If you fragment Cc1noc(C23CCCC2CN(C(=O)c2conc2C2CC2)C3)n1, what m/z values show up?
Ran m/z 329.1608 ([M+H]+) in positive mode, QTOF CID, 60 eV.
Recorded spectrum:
68.0134:100 108.0451:95 81.0705:66 165.1028:44 79.0545:34 110.0975:32 77.0389:29 80.0498:27 194.1296:24 91.0549:24 109.0656:23 93.0702:12 95.0505:12 110.0607:9 111.0576:6 137.1069:5 93.0580:5 191.0821:4 85.0400:4
